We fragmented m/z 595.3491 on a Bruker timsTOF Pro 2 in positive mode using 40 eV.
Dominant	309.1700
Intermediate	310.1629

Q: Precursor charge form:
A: [2M+Na]+
Q: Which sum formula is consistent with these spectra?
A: C16H22N4O
Q: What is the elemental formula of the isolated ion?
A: C32H44N8NaO2+
Q: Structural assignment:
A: CC#CCNC(=O)NCc1ccc(C)nc1N1CCCC1
